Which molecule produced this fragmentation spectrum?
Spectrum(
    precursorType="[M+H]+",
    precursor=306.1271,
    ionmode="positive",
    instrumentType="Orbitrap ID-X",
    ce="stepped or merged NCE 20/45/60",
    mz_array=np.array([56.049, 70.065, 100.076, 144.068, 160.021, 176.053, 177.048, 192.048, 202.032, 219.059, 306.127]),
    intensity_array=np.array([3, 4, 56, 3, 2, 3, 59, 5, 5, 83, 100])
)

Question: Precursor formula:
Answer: C15H20N3O2S+
Question: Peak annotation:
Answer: 219.059 C11H11N2OS+, 202.032 C11H8NOS+, 177.048 C9H9N2S+, 100.076 C5H10NO+, 70.065 C4H8N+
Question: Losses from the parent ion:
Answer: C4H9NO (morpholine) to 219.059
Question: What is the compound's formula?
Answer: C15H19N3O2S
Question: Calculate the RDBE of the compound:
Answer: 8
Question: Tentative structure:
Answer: O=c1[nH]c(CN2CCOCC2)nc2sc3c(c12)CCCC3
